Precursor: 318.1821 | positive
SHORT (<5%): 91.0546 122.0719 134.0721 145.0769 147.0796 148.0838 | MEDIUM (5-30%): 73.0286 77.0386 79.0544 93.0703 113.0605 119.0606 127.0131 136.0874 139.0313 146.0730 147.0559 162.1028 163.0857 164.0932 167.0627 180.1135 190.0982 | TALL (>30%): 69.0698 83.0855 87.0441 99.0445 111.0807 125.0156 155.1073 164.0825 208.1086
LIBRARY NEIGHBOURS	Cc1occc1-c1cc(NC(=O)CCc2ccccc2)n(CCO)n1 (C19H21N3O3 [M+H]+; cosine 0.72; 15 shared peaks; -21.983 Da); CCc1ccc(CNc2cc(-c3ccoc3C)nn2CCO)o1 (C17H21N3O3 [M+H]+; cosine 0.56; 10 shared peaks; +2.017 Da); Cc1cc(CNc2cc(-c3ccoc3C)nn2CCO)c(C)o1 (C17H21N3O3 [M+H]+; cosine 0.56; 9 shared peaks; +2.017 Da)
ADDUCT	[M+H]+
NEUTRAL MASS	317.1739
FORMULA	C17H23N3O3
PRECURSOR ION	C17H24N3O3+
SMILES	c1cc(-c2cc(NC(=O)C(C)CC(=C)C)n(CCO)n2)c(C)o1
INSTRUMENT	Bruker timsTOF Pro 2
COLLISION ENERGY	40 eV
CCS	174.6
